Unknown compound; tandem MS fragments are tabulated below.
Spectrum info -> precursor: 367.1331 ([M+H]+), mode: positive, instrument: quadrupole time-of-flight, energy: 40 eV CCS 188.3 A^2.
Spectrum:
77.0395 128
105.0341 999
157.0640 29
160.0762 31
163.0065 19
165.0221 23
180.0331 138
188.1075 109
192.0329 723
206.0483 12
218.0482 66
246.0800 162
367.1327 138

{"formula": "C20H19ClN4O", "groups": "amide, aniline nitrogen, benzene ring, piperidine, pyrimidine, aryl chloride", "smiles": "O=C(NC1CCN(c2ncnc3cc(Cl)ccc23)CC1)c1ccccc1"}
